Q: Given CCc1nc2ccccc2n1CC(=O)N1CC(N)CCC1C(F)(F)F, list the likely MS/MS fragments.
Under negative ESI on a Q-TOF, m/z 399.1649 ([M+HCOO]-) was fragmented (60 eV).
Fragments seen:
Dominant, >30%: 130.053, 143.061 [C9H7N2-], 144.068, 145.077 [C9H9N2-] | Intermediate, 5-30%: 147.077, 157.077 [C10H9N2-], 159.092 [C10H11N2-], 185.071 [C11H9N2O-], 185.075, 261.085 [C14H11F2N2O-] | Minor, <5%: 68.995 [CF3-], 117.044 [C7H5N2-], 155.062 [C7H8FN2O-], 171.093 [C8H12FN2O-], 222.105, 276.110
